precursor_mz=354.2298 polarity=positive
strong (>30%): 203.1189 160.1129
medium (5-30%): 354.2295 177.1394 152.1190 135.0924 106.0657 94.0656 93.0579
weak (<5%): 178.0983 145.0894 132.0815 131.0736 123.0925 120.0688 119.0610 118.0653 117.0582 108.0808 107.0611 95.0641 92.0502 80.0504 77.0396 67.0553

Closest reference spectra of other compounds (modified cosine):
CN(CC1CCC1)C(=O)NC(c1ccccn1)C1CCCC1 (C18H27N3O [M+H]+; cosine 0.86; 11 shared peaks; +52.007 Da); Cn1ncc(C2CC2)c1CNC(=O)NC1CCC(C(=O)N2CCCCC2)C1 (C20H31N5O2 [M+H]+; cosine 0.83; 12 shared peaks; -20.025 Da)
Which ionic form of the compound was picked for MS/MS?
[M+H]+
What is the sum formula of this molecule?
C20H27N5O
Assigned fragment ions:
203.1189 C12H15N2O+, 160.1129 C11H14N+, 152.1190 C8H14N3+, 135.0924 C8H11N2+, 93.0579 C6H7N+
Number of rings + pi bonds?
10
What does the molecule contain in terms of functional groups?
urea; pyridine; pyrazole
Structural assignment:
C1CC1c1cnn(C)c1CNC(=O)NC1CCCC1Cc1ccccn1
Which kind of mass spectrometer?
Bruker timsTOF Pro 2
CE:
20/40/60 eV combined
Collision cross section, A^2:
184.0
